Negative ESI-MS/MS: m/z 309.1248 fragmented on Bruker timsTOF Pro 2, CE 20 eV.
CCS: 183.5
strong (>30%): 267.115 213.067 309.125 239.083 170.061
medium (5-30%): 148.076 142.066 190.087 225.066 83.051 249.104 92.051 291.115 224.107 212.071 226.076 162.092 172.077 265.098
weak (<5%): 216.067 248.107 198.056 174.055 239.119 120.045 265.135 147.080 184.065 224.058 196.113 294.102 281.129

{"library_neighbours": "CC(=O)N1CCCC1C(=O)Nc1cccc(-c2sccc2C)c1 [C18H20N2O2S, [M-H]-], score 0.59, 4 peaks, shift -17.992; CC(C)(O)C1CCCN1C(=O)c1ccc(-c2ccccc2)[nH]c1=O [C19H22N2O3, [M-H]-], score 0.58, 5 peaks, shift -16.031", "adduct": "[M-H]-", "neutral_mass": "310.1317", "candidate_formulas": "C18H18N2O3 (+1.1 ppm), C15H25ClF2S (-4.1 ppm), C12H23ClN2O5 (+8.1 ppm), C13H24F2N2S2 (-9.1 ppm), C14H14N8O (+9.7 ppm); 40 CHNOPSFCl formulas within 10 ppm", "formula": "C18H18N2O3", "smiles": "O=C(NC1CC12CC(O)C2)c1ccc(=O)n(-c2ccccc2)c1"}
